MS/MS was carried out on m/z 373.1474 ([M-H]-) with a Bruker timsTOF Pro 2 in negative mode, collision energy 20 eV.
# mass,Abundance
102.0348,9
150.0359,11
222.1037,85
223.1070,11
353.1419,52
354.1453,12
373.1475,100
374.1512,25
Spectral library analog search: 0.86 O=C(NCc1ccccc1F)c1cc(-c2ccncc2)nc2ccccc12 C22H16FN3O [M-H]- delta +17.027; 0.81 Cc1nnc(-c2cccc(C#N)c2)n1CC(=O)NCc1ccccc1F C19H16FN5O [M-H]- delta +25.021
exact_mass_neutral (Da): 374.1543
Candidate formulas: C16H27ClN4O2S (+0.9 ppm), C22H19FN4O (+1.0 ppm), C11H21F3N6O5 (+5.7 ppm), C13H27FN2O7S (+6.4 ppm), C16H26N2O6S (+9.4 ppm); 99 CHNOPSFCl formulas within 10 ppm
Formula: C22H19FN4O
Fragment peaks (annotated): 353.1419 C22H17N4O-; 222.1037 C14H12N3-; 150.0359 C8H5FNO-; 102.0348 C7H4N-
Functional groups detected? amide, benzene ring, pyridine, pyrazole, aryl fluoride
Structure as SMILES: Cc1nn(C)c2nc(-c3ccccc3)cc(C(=O)NCc3ccccc3F)c12
